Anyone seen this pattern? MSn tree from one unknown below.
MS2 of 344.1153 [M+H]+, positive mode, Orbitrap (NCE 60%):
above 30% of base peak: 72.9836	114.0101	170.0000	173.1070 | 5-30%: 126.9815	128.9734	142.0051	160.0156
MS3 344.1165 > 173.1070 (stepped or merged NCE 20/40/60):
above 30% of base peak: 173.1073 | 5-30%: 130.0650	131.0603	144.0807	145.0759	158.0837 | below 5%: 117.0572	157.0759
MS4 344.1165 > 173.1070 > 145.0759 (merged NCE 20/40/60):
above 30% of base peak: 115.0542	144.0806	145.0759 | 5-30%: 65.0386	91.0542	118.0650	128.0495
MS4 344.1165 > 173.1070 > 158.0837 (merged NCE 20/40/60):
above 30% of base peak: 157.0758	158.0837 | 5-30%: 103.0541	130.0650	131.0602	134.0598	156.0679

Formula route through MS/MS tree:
C18H19ClN3O2+ -(C7H6ClNO2)-> C11H13N2+ -(C2H4)-> C9H9N2+
C18H19ClN3O2+ -(C7H6ClNO2)-> C11H13N2+ -(CH3)-> C10H10N2+
Which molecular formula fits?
C18H18ClN3O2
Give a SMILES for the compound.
COc1ncc(C(=O)N2CCN(C3CC3)c3ccccc32)cc1Cl
